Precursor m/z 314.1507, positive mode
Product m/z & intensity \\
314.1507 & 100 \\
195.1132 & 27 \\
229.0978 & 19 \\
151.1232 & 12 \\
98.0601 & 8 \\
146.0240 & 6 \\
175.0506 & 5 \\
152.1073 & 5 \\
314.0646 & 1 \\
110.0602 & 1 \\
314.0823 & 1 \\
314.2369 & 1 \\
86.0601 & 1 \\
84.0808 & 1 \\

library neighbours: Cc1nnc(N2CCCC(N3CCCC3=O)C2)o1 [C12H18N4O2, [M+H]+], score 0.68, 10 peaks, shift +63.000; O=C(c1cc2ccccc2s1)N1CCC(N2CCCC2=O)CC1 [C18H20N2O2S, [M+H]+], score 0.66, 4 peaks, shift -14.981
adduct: [M+H]+
formula: C17H19N3O3
fragments: 229.0978 C13H13N2O2+, 195.1132 C10H15N2O2+, 151.1232 C9H15N2+
smiles: O=C(c1cc2ncccc2o1)N1CCCC(N2CCCC2=O)C1
instrument: Orbitrap ID-X
collision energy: NCE 20
